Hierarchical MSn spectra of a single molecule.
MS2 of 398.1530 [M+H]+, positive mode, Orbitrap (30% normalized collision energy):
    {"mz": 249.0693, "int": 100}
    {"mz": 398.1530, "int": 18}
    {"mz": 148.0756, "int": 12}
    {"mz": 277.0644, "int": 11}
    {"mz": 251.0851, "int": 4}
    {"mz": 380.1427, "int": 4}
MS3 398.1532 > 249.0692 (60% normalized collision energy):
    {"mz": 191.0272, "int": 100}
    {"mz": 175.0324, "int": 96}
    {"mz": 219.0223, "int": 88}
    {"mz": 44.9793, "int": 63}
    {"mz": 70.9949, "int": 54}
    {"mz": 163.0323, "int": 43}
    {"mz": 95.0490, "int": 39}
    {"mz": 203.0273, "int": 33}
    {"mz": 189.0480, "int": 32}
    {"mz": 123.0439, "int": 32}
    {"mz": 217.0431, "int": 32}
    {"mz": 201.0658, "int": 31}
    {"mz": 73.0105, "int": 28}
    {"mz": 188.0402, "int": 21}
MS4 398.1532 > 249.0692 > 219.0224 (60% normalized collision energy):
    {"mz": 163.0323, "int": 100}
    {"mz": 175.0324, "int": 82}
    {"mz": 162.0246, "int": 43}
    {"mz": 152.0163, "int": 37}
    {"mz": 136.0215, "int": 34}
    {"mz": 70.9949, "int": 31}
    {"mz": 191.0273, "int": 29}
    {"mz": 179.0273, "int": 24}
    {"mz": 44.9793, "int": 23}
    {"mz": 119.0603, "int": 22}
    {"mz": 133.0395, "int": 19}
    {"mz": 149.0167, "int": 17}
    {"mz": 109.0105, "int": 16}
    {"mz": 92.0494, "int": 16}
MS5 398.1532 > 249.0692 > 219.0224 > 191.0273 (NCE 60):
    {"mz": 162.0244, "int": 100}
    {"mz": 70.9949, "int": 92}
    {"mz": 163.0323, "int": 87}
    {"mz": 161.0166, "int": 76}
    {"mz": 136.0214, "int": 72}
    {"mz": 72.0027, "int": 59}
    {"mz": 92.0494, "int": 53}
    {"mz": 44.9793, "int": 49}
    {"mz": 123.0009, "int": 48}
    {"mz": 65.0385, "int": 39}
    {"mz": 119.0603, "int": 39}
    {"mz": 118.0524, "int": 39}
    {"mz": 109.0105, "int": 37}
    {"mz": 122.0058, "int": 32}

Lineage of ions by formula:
C21H24N3O3S+ -(C9H11NO)-> C12H13N2O2S+ -(C2H6)-> C10H7N2O2S+ -(CO)-> C9H7N2OS+
FORMULA	C21H23N3O3S
SMILES	COc1ccc(OC)c(Nc2nc(CC(=O)Nc3cccc(C)c3C)cs2)c1
